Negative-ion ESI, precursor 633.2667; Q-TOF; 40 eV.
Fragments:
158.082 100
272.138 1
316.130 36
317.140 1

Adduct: [2M-H]-
Neutral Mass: 317.1376
Formula: C16H19N3O4
Rdbe: 9
Groups: carboxylic acid, amide, pyridine, pyrazole
Smiles: O=C(O)CN(C(=O)Cc1cnn2ccccc12)C1CCOCC1
